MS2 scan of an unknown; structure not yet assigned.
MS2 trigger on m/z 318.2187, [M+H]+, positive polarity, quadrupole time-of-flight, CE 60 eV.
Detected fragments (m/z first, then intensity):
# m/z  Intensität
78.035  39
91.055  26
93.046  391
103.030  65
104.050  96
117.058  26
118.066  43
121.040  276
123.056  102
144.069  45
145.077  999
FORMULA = C18H27N3O2
NAME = 3-{2-ethoxy-6-azaspiro[3.4]octane-6-carbonyl}-N-(propan-2-yl)pyridin-2-amine
SMILES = CCOC1CC2(CCN(C(=O)c3cccnc3NC(C)C)C2)C1
